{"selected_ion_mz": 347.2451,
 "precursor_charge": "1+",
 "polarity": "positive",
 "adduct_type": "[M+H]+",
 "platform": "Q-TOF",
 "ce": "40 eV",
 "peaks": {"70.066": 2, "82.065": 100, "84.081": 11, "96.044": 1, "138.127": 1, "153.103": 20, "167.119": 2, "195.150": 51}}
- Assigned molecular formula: C19H30N4O2
- Elucidated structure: CN(C)Cc1cc(OC2CCN(CC(=O)NCC3CCC3)C2)ccn1
